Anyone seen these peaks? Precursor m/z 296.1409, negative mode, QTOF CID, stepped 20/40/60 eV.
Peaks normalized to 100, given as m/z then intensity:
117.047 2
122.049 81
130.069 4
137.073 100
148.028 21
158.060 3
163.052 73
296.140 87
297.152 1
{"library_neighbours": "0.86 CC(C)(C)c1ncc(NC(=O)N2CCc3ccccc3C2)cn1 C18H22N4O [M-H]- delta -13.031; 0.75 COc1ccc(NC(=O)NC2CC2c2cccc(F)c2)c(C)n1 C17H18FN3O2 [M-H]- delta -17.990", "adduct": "[M-H]-", "formula": "C17H19N3O2", "smiles": "Cc1cc(=O)n(C)cc1NC(=O)N1CCc2ccccc2C1"}
